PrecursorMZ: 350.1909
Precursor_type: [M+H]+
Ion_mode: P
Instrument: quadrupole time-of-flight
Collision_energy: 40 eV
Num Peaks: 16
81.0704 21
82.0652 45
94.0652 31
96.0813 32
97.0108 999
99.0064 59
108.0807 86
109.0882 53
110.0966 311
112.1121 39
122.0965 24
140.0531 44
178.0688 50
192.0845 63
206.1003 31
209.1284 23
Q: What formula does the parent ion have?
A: C18H28N3O2S+
Q: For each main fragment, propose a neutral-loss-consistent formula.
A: 192.0845 C11H14NS+, 110.0966 C7H12N+, 109.0882 C7H11N+, 108.0807 C7H10N+, 97.0108 C5H5S+
Q: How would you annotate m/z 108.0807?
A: C7H10N+
Q: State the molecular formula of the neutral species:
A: C18H27N3O2S
Q: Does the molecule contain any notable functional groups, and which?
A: amide, secondary amine, tertiary amine, piperidine, morpholine, thiophene
Q: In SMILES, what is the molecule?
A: O=C(CN(Cc1ccsc1)C1CC12CCNCC2)N1CCOCC1
